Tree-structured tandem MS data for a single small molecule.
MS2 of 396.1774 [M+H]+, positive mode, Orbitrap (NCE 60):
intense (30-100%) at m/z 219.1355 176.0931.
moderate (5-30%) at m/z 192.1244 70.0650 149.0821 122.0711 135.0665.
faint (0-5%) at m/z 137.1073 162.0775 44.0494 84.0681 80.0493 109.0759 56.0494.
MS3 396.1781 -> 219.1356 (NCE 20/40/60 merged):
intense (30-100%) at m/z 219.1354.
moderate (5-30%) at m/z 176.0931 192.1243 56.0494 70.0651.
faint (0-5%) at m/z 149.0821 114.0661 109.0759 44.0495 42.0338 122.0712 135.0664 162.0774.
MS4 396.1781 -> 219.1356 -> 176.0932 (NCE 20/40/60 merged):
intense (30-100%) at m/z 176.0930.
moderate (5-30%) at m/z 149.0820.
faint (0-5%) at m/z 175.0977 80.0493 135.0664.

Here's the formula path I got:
C19H22N7O3+ -(C9H7NO3)-> C10H15N6+ -(C2H5N)-> C8H10N5+
Question: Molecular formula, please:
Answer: C19H21N7O3
Question: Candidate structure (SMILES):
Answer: Cc1nnc2cc(N3CCN(C(=O)Nc4ccc5c(c4)OCCO5)CC3)cnn12
Question: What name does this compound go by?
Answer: N-(2,3-DIHYDRO-1,4-BENZODIOXIN-6-YL)-4-{3-METHYL-[1,2,4]TRIAZOLO[4,3-B]PYRIDAZIN-7-YL}PIPERAZINE-1-CARBOXAMIDE
